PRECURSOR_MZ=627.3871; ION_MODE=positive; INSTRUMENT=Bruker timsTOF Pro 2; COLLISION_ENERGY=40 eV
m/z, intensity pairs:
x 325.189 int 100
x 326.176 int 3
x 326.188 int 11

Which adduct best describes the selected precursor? [2M+Na]+
Formula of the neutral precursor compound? C18H26N2O2
Annotated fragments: 325.189 C18H26N2NaO2+
